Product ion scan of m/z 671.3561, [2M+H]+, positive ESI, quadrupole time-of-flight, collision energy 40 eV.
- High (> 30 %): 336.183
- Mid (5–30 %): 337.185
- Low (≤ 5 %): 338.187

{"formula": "C19H21N5O"}
